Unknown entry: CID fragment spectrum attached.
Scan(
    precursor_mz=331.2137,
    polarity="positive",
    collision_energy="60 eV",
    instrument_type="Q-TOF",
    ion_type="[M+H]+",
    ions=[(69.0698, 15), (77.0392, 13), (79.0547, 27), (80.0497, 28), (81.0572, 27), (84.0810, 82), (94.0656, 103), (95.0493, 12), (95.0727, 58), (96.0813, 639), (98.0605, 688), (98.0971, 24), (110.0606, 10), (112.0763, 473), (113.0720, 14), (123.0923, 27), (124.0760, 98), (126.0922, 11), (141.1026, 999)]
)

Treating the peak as [M+H]+ leaves a neutral of 331.2137 - 1.0073 = 330.2064 Da.
Q: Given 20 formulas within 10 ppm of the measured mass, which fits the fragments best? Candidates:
C15H27FN4O3 -0.9 ppm, 100%
C16H31N2O3P -2.4 ppm, 100%
C18H26N4O2 +2.6 ppm, 100%
Coverage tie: C18H26N4O2 and C15H27FN4O3. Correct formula C18H26N4O2, mass error +2.6 ppm, RDBE 8.
What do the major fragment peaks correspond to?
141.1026 C7H13N2O+, loss of C11H14N2O
124.0760 C7H10NO+, loss of C11H17N3O
112.0763 C6H10NO+, loss of C12H17N3O
98.0605 C5H8NO+, loss of C13H19N3O
96.0813 C6H10N+, loss of C12H17N3O2
94.0656 C6H8N+, loss of C12H19N3O2
84.0810 C5H10N+, loss of C13H17N3O2; tetrahydropyridinium (piperidine type)
The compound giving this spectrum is 1-[2-oxo-2-(4-phenylpiperazin-1-yl)ethyl]piperidine-4-carboxamide, C18H26N4O2, SMILES NC(=O)C1CCN(CC(=O)N2CCN(c3ccccc3)CC2)CC1.
